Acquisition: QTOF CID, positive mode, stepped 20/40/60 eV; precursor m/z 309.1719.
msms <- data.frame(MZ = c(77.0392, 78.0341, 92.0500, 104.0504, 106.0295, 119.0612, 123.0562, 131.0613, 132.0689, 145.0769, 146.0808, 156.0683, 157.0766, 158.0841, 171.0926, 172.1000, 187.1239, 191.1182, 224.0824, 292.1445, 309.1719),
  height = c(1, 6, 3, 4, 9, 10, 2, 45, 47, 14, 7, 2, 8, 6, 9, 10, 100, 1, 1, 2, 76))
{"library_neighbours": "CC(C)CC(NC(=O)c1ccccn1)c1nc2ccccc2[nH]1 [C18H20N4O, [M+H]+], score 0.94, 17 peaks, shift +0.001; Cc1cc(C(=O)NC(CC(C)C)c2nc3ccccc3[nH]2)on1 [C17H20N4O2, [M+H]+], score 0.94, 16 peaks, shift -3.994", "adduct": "[M+H]+", "neutral_mass": "308.1637", "candidate_formulas": "C10H22ClFN8 (+2.0 ppm), C18H20N4O (+3.0 ppm), C17H25ClN2O (-3.0 ppm), C13H20F4N4 (+7.2 ppm), C16H30Cl2O (-8.9 ppm); 23 CHNOPSFCl formulas within 10 ppm", "formula": "C18H20N4O", "fragments": "187.1239 C12H15N2+, 132.0689 C8H8N2+, 131.0613 C8H7N2+", "smiles": "c1cc(C(=O)NC(c2nc3ccccc3[nH]2)C(C)CC)ccn1"}
